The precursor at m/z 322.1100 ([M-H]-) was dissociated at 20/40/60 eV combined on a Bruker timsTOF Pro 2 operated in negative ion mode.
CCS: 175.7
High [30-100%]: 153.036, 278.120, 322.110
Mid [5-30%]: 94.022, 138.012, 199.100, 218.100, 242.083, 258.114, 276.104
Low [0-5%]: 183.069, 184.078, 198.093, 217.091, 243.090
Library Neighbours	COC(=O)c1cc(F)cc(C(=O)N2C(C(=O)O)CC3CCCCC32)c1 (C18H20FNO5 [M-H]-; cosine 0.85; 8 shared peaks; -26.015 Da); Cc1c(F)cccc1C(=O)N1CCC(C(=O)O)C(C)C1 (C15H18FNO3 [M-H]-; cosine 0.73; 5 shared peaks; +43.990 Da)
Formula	C16H18FNO5
Fragments	278.120 C15H17FNO3-; 153.036 C8H6FO2-; 138.012 C7H3FO2-
Groups	carboxylic acid; ester; amide; methoxy; benzene ring; piperidine; aryl fluoride
Smiles	COC(=O)c1cc(F)cc(C(=O)N2CCCC(C)C2C(=O)O)c1
